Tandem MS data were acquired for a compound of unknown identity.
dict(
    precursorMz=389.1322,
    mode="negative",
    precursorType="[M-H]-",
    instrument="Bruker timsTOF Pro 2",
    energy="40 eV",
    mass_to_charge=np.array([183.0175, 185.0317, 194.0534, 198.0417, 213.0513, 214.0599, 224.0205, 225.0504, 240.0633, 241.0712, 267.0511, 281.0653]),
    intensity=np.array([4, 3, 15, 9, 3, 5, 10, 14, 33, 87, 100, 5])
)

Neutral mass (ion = [M-H]-): 389.1322 + 1.0073 = 390.1395 Da.
Even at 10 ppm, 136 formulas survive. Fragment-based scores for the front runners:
C20H20F2N2O4 +0.9 ppm, 98%
C15H18N8O5 -1.4 ppm, 100%
C14H22N4O9 +2.0 ppm, 100%
C18H17F3N6O -5.4 ppm, 100%
Fragment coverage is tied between C18H17F3N6O and C15H18N8O5; the assignment is C18H17F3N6O (-5.4 ppm, RDBE 12).
Proposed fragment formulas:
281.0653 C12H8F3N4O-, loss of C6H8N2
267.0511 C11H6F3N4O-, loss of C7H10N2
241.0712 C10H8F3N4-, loss of C8H8N2O
214.0599 C9H7F3N3-, loss of C9H9N3O
194.0534 C9H6F2N3-, loss of C9H10FN3O
In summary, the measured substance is C#CCCC1(CCC(=O)Nc2cc(-c3n[nH]c(C)n3)cc(C(F)(F)F)c2)N=N1, of composition C18H17F3N6O.
